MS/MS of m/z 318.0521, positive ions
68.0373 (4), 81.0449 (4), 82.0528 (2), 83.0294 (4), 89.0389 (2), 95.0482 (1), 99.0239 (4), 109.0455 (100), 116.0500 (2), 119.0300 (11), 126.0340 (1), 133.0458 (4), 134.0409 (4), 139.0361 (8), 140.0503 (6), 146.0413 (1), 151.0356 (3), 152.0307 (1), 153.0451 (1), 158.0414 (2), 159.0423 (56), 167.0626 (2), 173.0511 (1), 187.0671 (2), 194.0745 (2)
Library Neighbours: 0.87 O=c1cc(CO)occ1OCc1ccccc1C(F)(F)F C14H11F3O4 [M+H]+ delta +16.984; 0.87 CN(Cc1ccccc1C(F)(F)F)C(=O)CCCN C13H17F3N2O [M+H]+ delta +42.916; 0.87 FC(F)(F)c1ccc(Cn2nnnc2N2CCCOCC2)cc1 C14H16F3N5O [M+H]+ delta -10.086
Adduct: [M+H]+
Neutral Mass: 317.0446
Formula: C12H10F3N3O2S
Groups: sulfonamide, benzene ring, trifluoromethyl
Smiles: O=S(=O)(Cc1ccccc1C(F)(F)F)Nc1cnccn1
Instrument: Bruker timsTOF Pro 2
Collision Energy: 60 eV
Ccs: 162.4
